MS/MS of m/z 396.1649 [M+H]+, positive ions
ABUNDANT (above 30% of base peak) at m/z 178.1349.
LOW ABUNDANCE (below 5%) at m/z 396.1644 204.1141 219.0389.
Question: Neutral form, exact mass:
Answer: 395.1569
Question: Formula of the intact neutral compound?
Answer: C18H20F3N5O2
Question: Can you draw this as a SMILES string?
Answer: FC(F)(F)Cn1cccc(NC(=O)N2CCN(Cc3ccccn3)CC2)c1=O
Question: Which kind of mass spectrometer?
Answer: Bruker timsTOF Pro 2
Question: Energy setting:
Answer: 20 eV
Question: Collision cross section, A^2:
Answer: 180.9
